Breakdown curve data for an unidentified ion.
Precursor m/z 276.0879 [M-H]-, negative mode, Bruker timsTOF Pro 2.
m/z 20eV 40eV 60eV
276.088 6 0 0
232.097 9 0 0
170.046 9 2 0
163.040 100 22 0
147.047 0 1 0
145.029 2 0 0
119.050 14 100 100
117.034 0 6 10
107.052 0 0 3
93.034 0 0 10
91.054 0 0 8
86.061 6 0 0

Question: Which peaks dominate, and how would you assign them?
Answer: 119.050 C8H7O-
Question: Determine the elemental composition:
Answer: C14H15NO5
Question: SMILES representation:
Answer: O=C(O)C1COCCN1C(=O)C1Cc2ccccc2O1
